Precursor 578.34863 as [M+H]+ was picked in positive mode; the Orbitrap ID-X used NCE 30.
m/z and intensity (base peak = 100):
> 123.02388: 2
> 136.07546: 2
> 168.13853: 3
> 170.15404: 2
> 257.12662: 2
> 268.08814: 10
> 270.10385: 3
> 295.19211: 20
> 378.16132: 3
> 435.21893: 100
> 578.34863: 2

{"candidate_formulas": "C27H48F5NO6 (+2.0 ppm), C33H44FN5O3 (-2.5 ppm), C25H49Cl2N9O2 (+4.7 ppm); 105 CHNOPSFCl formulas within 5 ppm", "formula": "C33H44FN5O3", "fragments": "435.21893 C25H28FN4O2+; 378.16132 C22H21FN3O2+; 295.19211 C18H23N4+; 270.10385 C15H13FN3O+; 268.08814 C15H11FN3O+; 168.13853 C10H18NO+", "rdbe": "14", "class": "Benzenoids > Benzene and substituted derivatives > Benzoic acids and derivatives", "smiles": "C1CN(Cc2ccc3nc(NC(=O)c4ccc(F)cc4)n(C4CCC(C(=O)NC(C)C)CC4)c3c2)CCC1C(C)(C)O", "name": "Belizatinib"}
